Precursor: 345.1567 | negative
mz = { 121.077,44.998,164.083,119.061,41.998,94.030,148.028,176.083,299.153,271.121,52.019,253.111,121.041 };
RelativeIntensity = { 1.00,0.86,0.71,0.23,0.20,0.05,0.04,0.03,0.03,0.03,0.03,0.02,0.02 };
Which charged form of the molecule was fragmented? [M+HCOO]-. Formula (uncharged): C16H20N4O2. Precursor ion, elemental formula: C17H21N4O4-. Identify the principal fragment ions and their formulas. 164.083 C8H10N3O-; 121.077 C7H9N2-; 119.061 C7H7N2-; 94.030 C5H4NO-; 41.998 CNO-. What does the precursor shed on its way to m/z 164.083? C9H11NO3. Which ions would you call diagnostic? 41.998 = cyanate. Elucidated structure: CCOc1ncccc1CNC(=O)c1n[nH]c2c1CCCC2. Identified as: N-[(2-ETHOXYPYRIDIN-3-YL)METHYL]-4,5,6,7-TETRAHYDRO-1H-INDAZOLE-3-CARBOXAMIDE. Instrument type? Orbitrap ID-X. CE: NCE 60.
